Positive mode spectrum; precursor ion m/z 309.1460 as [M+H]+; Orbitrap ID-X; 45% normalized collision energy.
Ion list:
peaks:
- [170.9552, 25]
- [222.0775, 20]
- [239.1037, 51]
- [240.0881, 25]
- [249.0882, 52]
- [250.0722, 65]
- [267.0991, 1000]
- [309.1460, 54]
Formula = C16H16N6O
Smiles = c12c(N)ncnc1n(C(C)C)nc2-c1cc2cc(O)ccc2[nH]1
